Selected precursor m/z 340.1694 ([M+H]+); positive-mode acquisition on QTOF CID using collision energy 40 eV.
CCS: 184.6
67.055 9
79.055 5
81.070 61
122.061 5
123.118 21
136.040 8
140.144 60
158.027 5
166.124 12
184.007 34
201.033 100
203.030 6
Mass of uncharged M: 339.1617
Suggest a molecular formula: C16H25N3O3S
Determine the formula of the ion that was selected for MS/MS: C16H26N3O3S+
Note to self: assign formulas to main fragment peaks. 184.007 C7H6NO3S+; 166.124 C10H16NO+; 140.144 C9H18N+; 123.118 C9H15+; 81.070 C6H9+
Which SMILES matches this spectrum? C1CCCC1C1CCCN1C(=O)c1[nH]c(C)c(S(N)(=O)=O)c1C
Identity: 5-(2-cyclopentylpyrrolidine-1-carbonyl)-2,4-dimethyl-1H-pyrrole-3-sulfonamide
